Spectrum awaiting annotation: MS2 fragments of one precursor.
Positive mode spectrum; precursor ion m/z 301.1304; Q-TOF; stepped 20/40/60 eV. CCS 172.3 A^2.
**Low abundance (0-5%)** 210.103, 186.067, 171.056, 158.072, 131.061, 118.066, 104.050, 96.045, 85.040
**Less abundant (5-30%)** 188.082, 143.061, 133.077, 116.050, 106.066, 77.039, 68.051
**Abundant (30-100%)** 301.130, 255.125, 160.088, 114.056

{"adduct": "[M+H]+", "formula": "C15H16N4O3", "smiles": "O=C(O)C1CCC(C(=O)Nc2cnn(-c3ccccc3)c2)N1"}
